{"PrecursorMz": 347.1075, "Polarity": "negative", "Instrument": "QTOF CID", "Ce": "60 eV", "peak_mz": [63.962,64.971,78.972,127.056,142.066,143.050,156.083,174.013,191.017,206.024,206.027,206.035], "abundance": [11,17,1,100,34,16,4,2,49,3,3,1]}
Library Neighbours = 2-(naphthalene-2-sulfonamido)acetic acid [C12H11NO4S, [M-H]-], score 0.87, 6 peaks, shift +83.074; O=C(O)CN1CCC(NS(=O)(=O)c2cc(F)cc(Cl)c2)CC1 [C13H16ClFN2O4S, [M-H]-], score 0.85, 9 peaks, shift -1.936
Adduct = [M-H]-
Formula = C17H20N2O4S
Smiles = O=C(O)CCN1CCN(S(=O)(=O)c2ccc3ccccc3c2)CC1
Name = 3-[4-(naphthalene-2-sulfonyl)piperazin-1-yl]propanoic acid
